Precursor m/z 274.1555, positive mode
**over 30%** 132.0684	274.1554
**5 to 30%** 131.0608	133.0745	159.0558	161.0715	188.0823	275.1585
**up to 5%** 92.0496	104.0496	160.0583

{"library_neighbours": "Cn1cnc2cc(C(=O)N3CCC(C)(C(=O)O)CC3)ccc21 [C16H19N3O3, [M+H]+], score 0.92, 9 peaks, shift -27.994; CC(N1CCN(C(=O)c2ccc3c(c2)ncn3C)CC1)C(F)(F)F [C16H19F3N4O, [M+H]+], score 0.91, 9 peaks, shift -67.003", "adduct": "[M+H]+", "formula": "C15H19N3O2", "groups": "amide, benzene ring, imidazole", "smiles": "CC1CN(C(=O)c2ccc3c(c2)ncn3C)CCCO1", "instrument": "Bruker timsTOF Pro 2", "collision_energy": "stepped 20/40/60 eV", "ccs": "170.1"}
